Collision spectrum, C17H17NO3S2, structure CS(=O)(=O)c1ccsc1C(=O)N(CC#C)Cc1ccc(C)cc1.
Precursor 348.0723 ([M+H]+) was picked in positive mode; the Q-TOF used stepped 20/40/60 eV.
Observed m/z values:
- 105.071 100 C8H9+
- 188.968 9 C6H5O3S2+
- 77.040 7 C6H5+
- 348.072 7 C17H18NO3S2+
- 79.055 7 C6H7+
- 143.086 6 C11H11+
- 103.055 6 C8H7+
- 128.063 4 C10H8+
CCS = 179.1
